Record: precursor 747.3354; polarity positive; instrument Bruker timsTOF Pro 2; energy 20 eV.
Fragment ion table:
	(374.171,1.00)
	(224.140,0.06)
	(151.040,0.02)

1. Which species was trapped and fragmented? [2M+H]+
2. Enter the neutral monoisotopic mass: 373.1638
3. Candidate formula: C19H23N3O5
4. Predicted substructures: amide; phenol; methoxy; benzene ring; piperidine
5. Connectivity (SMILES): COc1ccc(C(=O)N2CCCCC2c2nnc(C3CCCO3)o2)c(O)c1
